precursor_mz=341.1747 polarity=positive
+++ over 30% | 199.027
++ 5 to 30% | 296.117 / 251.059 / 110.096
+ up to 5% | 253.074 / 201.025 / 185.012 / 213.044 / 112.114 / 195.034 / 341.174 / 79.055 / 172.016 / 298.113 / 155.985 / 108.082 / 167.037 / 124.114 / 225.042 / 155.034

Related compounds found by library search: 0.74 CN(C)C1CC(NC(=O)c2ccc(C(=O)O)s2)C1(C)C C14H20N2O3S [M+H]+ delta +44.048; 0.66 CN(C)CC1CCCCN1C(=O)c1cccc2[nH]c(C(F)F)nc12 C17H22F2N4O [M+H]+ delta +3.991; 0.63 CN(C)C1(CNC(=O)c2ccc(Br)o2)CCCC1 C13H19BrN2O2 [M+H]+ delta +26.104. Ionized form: [M+H]+. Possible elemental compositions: C16H25ClN4O2 (+2.4 ppm), C15H25N4O3P (+2.9 ppm), C21H25ClN2 (-9.4 ppm); 46 CHNOPSFCl formulas within 10 ppm. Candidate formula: C16H25ClN4O2. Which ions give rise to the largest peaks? 296.117 C14H19ClN3O2+; 251.059 C12H12ClN2O2+; 199.027 C8H8ClN2O2+. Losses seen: C2H7N (dimethylamine or ethylamine) to 296.117. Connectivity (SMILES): O=C(O)c1cnc(N2CC(CN(C)C)C(CN(C)C)C2)c(Cl)c1. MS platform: Bruker timsTOF Pro 2. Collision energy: 40 eV. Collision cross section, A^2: 187.1.
